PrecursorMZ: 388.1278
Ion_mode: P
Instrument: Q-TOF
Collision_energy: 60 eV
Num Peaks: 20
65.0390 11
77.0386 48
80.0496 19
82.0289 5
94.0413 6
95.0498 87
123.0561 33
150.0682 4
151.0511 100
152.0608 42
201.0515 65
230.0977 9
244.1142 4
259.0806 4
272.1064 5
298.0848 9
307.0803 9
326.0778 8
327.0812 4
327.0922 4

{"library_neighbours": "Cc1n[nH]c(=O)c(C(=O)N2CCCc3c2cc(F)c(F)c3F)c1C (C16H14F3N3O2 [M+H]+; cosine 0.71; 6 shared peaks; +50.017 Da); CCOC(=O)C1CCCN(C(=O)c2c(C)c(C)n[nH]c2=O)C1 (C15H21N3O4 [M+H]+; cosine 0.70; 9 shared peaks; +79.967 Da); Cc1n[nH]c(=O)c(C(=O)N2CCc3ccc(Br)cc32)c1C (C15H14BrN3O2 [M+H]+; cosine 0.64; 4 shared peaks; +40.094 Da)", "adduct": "[M+H]+", "neutral_mass": "387.1195", "formula": "C20H16F3N3O2", "precursor_ion": "C20H17F3N3O2+", "rdbe": "13", "smiles": "Cc1n[nH]c(=O)c(C(=O)Nc2ccc(-c3ccccc3)c(C(F)(F)F)c2)c1C"}
